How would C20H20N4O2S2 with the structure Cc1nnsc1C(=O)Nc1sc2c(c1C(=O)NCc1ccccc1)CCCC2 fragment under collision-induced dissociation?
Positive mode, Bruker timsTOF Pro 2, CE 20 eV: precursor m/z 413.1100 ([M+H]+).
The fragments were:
Tall: m/z 313.1006 [C17H17N2O2S+]	250.0356	278.0310	108.0806 [C7H10N+]	306.0360 [C13H12N3O2S2+]
Medium: m/z 91.0545 [C7H7+]	252.0529
Short: m/z 218.0616	217.0574	219.0728
Collision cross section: 202.4
